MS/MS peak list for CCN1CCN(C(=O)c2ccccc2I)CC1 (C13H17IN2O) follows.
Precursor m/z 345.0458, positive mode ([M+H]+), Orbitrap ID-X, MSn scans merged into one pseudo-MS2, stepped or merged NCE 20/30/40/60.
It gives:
Ion m/z, intensity (%), label
230.9302, 100.0, C7H4IO+
76.0307, 56.0, C6H4+
345.0451, 53.9, C13H18IN2O+
94.0411, 44.2, 
302.0035, 13.2, C11H13INO+
104.0255, 9.1, C7H4O+
202.9354, 9.0, C6H4I+
66.0464, 7.5, C5H6+
